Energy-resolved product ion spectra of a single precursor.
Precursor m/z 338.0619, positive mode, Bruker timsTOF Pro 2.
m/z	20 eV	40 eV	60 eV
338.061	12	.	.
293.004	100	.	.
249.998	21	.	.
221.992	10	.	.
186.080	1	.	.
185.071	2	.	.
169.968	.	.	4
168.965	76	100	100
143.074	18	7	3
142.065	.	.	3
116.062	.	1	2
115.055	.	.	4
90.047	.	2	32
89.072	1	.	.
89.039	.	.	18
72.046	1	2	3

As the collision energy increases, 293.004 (C11H10BrN4O+) gives way to 168.965 (C7H6Br+) as the dominant ion.
What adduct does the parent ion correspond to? [M+H]+. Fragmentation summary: 293.004 C11H10BrN4O+; 249.998 C10H9BrN3+; 168.965 C7H6Br+; 90.047 C7H6+; 89.039 C7H5+. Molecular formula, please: C13H16BrN5O. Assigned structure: CN(C)C(=O)NCc1cn(Cc2ccc(Br)cc2)nn1.
